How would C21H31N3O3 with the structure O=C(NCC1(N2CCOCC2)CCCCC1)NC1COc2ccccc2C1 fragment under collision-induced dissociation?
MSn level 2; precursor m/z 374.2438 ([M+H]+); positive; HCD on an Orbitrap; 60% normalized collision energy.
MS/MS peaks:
1) Mz 44.0493 Int 3 C2H6N+
2) Mz 67.0539 Int 11 C5H7+
3) Mz 70.0648 Int 6 C4H8N+
4) Mz 88.0753 Int 44 C4H10NO+
5) Mz 93.0696 Int 3 C7H9+
6) Mz 95.0851 Int 68 C7H11+
7) Mz 105.0695 Int 35 C8H9+
8) Mz 107.0487 Int 5 C7H7O+
9) Mz 112.1117 Int 35 C7H14N+
10) Mz 133.0644 Int 100 C9H9O+
11) Mz 150.0910 Int 8 C9H12NO+
